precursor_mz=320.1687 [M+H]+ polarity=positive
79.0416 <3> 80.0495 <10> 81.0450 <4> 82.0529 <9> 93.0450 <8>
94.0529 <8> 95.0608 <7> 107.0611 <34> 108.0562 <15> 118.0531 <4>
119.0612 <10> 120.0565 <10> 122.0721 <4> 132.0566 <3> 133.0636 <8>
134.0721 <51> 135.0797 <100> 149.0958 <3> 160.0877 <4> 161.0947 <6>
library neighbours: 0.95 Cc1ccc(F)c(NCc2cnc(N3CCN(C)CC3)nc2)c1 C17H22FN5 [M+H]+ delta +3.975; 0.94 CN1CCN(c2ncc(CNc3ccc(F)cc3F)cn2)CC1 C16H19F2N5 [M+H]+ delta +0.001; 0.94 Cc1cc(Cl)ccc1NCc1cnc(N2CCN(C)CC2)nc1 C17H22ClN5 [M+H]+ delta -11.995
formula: C16H19F2N5
fragments: 135.0797 C7H9N3+, 134.0721 C7H8N3+, 108.0562 C5H6N3+
rdbe: 9
smiles: CN1CCN(c2ncc(CNc3cc(F)ccc3F)cn2)CC1
instrument: Bruker timsTOF Pro 2
collision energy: 60 eV
ccs: 181.8
